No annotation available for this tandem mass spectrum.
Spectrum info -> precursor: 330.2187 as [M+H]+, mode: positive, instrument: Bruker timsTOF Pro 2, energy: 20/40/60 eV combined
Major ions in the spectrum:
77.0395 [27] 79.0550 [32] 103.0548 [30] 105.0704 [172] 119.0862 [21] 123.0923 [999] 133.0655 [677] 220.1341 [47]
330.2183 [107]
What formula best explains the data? C19H27N3O2
Annotated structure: c1cc(C)c(C)cc1C(=O)N(CCOC)Cc1c(C)nn(C)c1C
